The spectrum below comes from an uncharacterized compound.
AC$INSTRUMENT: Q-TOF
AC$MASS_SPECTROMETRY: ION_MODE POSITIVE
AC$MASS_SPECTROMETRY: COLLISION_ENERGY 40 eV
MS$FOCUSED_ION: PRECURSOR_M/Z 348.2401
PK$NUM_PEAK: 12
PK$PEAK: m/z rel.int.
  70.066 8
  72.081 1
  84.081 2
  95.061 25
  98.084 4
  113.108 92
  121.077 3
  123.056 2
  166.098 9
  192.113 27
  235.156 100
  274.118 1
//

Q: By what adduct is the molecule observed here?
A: [M+H]+
Q: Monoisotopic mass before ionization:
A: 347.2321
Q: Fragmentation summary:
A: 235.156 C12H19N4O+; 192.113 C10H14N3O+; 166.098 C8H12N3O+; 113.108 C6H13N2+; 95.061 C5H7N2+
Q: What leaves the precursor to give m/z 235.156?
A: C6H11NO
Q: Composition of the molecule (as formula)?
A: C18H29N5O2
Q: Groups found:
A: amide, tertiary amine, piperidine, piperazine, pyrazole
Q: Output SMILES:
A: CC(C(=O)N1CCCCC1)N1CCN(C(=O)Cc2cnn(C)c2)CC1
